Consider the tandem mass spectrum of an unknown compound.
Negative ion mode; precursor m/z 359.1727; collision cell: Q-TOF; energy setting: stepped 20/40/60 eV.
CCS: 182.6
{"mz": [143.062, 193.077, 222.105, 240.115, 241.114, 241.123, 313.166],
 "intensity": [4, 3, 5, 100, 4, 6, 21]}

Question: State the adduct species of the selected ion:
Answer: [M+HCOO]-
Question: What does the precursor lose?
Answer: CH2O2 (formic acid from the adduct) to 313.166
Question: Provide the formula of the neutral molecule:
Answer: C17H22N4O2
Question: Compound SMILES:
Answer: CNC(=O)CC1(O)CCCN(c2ncnc3cccc(C)c23)C1
